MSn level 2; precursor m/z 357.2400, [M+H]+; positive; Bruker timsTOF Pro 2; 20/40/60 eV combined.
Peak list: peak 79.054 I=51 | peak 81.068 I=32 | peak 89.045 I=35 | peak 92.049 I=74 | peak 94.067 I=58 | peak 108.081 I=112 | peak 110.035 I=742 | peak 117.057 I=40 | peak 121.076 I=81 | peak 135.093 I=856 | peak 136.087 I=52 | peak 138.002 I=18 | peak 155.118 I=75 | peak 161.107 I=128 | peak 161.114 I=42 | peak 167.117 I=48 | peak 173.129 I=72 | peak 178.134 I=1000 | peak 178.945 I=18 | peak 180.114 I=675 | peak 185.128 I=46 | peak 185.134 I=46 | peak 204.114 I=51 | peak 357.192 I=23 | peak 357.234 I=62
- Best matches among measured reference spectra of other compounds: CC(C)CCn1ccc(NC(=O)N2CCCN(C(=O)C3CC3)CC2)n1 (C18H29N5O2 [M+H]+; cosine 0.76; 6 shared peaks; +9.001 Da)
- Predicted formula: C19H28N6O
- Product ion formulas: 180.114 C9H14N3O+, 178.134 C10H16N3+, 161.107 C10H13N2+, 135.093 C8H11N2+, 121.076 C7H9N2+, 110.035 C4H4N3O+, 108.081 C7H10N+, 92.049 C6H6N+
- What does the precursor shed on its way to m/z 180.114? C10H15N3
- DBE: 9
- What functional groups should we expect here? urea, pyridine, piperazine, pyrazole
- Give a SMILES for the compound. Cc1ccnc(N2CCN(C(=O)Nc3ccn(CC(C)(C)C)n3)CC2)c1
- Compound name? N-[1-(2,2-dimethylpropyl)-1H-pyrazol-3-yl]-4-(4-methylpyridin-2-yl)piperazine-1-carboxamide
